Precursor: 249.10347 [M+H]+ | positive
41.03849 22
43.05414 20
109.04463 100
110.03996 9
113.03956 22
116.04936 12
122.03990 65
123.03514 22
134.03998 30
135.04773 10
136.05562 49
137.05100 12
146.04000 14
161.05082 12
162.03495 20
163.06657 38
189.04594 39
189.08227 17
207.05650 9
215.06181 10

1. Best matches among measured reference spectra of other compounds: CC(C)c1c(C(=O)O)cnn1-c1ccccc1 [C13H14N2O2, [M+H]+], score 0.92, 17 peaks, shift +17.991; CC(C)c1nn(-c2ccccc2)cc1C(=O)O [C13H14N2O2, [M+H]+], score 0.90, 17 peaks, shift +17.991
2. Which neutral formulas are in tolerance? C13H13FN2O2 (+0.4 ppm), C5H15ClF2N6O (-0.8 ppm), C10H14F2N2O3 (-4.3 ppm); 10 CHNOPSFCl formulas within 5 ppm
3. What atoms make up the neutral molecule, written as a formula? C13H13FN2O2
4. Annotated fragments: 189.08227 C11H10FN2+; 189.04594 C10H6FN2O+; 163.06657 C9H8FN2+; 161.05082 C9H6FN2+; 146.04000 C9H5FN+; 109.04463 C7H6F+; 43.05414 C3H7+; 41.03849 C3H5+
5. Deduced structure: n1cc(C(=O)O)c(C(C)C)n1-c1ccc(F)cc1
6. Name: 1-(4-fluorophenyl)-5-(propan-2-yl)-1H-pyrazole-4-carboxylic acid
7. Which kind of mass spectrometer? Orbitrap ID-X
8. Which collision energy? NCE 60
